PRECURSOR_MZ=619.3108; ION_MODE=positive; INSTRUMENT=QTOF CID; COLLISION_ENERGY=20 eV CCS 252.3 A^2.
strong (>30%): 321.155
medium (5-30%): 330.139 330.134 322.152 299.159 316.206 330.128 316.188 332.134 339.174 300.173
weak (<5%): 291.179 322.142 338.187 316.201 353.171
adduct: [2M+Na]+
formula: C14H20F2N4O
